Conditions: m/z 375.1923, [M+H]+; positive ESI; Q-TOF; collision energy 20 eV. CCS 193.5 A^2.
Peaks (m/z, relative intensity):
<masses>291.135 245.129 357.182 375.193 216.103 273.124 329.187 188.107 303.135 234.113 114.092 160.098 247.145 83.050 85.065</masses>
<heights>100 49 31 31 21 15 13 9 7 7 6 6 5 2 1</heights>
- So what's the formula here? C20H26N2O5
- Which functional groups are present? carboxylic acid; amide; lactam; benzene ring
- Candidate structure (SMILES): C1CC(N(CC(=O)O)C(=O)C2CCN(c3ccc(C)c(C)c3)C2=O)CCO1
